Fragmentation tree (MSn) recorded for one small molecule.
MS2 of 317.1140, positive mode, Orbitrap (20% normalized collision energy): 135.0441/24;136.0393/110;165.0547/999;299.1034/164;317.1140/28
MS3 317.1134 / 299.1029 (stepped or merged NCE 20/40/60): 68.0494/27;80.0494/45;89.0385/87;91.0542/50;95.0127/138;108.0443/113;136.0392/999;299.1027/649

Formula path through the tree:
C16H17N2O5+, minus H2O gives C16H15N2O4+
ADDUCT	[M+H]+
FORMULA	C16H16N2O5
SMILES	O(C)c1ccc(CNC(=O)c2ccc(OC)nc2)cc1C(=O)O
